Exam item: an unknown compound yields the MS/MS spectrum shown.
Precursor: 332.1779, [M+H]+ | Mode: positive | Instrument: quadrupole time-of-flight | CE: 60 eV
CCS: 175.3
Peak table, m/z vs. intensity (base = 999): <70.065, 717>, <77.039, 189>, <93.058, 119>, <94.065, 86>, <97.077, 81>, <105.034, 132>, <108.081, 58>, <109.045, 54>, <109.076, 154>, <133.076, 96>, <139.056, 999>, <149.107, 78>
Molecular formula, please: C18H22FN3O2. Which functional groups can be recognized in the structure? amide, methoxy, benzene ring, pyrrolidine, pyrazole, aryl fluoride. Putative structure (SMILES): C(=O)(Cc1ccc(OC)c(F)c1)N1CCCC1c1c(C)n[nH]c1C.
